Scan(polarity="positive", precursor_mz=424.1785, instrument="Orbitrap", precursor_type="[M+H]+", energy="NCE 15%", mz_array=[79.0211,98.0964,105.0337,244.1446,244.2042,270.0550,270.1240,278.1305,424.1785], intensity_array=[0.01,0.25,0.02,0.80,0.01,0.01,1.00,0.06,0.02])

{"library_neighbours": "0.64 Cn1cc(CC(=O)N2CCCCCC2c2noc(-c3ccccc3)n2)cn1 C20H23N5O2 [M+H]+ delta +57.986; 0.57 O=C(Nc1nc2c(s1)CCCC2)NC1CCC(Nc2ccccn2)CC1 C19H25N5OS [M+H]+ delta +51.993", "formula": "C22H22FN5O3", "smiles": "NC(=O)c1cc(NC(=O)N2CCCCCC2c2noc(-c3ccccc3)n2)ccc1F"}
